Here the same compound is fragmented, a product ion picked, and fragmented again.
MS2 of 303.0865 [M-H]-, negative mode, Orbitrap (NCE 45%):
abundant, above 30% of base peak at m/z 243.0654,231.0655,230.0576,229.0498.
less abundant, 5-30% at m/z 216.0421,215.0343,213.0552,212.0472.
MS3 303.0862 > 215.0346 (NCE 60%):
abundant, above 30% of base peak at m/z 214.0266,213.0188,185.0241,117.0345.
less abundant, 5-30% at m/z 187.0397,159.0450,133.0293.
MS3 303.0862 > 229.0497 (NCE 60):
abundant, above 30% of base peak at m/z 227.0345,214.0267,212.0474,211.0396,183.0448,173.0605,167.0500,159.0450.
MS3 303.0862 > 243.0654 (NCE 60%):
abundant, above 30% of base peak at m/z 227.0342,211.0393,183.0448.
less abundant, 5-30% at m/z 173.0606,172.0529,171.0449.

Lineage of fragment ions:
C16H15O6- -(C4H8O2)-> C12H7O4-
C16H15O6- -(C3H6O2)-> C13H9O4-
C16H15O6- -(C2H4O2)-> C14H11O4-
FORMULA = C16H16O6
NP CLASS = Shikimates and Phenylpropanoids > Isoflavonoids
SMILES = c12cc(O)ccc1-c1cc(O)c(O)cc1CC(O)(CO)CO2
NAME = (R)-7-(Hydroxymethyl)-7,8-dihydro-6H-dibenzo[b,d]oxocine-3,7,10,11-tetraol
MAIN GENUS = Biancaea
